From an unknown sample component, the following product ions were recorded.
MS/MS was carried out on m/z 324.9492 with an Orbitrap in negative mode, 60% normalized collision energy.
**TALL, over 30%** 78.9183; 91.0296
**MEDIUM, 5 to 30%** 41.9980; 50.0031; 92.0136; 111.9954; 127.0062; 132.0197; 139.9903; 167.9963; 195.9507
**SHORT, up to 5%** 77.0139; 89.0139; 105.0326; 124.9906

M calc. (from [M-H]-): 324.9492 + 1.0073 = 325.9565 Da
The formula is C11H8BrClN4O (-1.6 ppm, RDBE 9).
Fragment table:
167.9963 C6H3ClN3O-, loss of C5H4BrN
132.0197 C6H2N3O-, loss of C5H5BrClN
111.9954 C5H3ClN-, loss of C6H4BrN3O
91.0296 C5H3N2-, loss of C6H4BrClN2O
78.9183 Br-, loss of C11H7ClN4O; bromide
Everything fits O=C(NNc1cccc(Cl)n1)c1cncc(Br)c1, a C11H8BrClN4O molecule.
